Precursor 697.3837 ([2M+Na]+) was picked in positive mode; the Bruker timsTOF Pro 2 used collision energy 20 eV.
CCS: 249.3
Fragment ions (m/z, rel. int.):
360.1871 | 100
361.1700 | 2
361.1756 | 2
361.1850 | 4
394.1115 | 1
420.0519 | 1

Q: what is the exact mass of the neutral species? 337.1977
Candidate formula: C15H26F3N3O2
Total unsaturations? 3
